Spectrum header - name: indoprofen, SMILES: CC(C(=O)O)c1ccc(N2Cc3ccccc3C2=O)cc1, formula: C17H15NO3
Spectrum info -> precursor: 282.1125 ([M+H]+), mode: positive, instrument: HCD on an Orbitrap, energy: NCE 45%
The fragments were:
<peaks>
    91.0541 / 24
    106.0650 / 25
    181.0886 / 35
    209.0837 / 47
    218.0967 / 196
    236.1071 / 1000
</peaks>
